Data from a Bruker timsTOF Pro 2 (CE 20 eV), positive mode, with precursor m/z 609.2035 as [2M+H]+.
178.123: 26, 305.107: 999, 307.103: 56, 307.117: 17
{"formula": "C14H16N4O2S", "groups": "methoxy; urea; benzene ring; pyrrolidine", "smiles": "n1csc(NC(=O)N2CCCC2c2cccc(OC)c2)n1"}
